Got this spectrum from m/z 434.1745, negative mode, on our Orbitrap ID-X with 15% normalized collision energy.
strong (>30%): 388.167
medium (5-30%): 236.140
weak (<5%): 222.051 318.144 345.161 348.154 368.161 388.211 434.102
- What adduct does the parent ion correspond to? [M+HCOO]-
- Give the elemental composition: C17H25F2N3O5
- Assign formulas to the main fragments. 236.140 C12H18N3O2-
- Report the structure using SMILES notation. CCCC(CCC)C(=O)Nc1ccn(C2OC(CO)C(O)C2(F)F)c(=O)n1
